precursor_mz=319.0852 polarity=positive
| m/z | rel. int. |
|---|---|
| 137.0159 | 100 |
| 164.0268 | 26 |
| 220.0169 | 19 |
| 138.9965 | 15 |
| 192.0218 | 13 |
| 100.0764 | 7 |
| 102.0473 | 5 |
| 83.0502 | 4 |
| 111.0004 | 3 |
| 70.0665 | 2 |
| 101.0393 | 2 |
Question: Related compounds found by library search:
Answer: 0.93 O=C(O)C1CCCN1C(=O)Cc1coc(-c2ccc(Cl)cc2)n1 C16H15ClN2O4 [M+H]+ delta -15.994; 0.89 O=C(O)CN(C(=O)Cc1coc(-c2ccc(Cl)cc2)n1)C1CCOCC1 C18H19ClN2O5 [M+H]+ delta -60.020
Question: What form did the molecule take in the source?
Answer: [M+H]+
Question: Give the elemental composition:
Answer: C16H15ClN2O3
Question: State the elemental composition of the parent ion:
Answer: C16H16ClN2O3+
Question: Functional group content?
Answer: amide, benzene ring, aryl chloride
Question: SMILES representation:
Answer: n1c(CC(=O)NC2C3COCC32)coc1-c1ccc(Cl)cc1
Question: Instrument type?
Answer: Bruker timsTOF Pro 2
Question: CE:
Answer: 40 eV
Question: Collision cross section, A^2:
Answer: 178.6
